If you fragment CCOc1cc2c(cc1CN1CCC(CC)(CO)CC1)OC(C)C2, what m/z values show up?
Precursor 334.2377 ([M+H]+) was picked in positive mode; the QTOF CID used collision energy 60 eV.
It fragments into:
# Ion m/z;norm. int.
163.0764;29
147.0812;43
135.0811;14
128.0623;10
121.0658;18
119.0862;21
119.0496;22
117.0705;22
115.0548;11
107.0860;11
107.0495;10
105.0701;18
103.0548;19
93.0706;9
91.0549;100
77.0390;20
CCS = 184.8
